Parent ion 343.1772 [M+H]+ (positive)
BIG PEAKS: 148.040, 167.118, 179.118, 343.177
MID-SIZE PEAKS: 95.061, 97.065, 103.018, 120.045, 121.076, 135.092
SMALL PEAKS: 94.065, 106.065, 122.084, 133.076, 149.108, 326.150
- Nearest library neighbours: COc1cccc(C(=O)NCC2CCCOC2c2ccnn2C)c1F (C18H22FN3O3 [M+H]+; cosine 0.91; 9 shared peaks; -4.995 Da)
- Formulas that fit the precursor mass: C15H23FN4O4 (-1.2 ppm), C18H22N4O3 (+2.1 ppm), C9H27N8O2PS (-4.7 ppm), C15H32ClO4P (-8.0 ppm); 47 CHNOPSFCl formulas within 10 ppm
- Elemental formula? C18H22N4O3
- What's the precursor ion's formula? C18H23N4O3+
- Annotate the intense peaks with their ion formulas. 179.118 C10H15N2O+; 167.118 C9H15N2O+; 148.040 C8H6NO2+
- Inferred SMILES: Cn1nccc1C1OCCCC1CNC(=O)c1ccc(C(N)=O)cc1
- Which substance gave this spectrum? N1-{[(2R,3S)-2-(1-methyl-1H-pyrazol-5-yl)oxan-3-yl]methyl}benzene-1,4-dicarboxamide
- Instrument: Bruker timsTOF Pro 2
- Collision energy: stepped 20/40/60 eV
- Collision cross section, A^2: 175.0
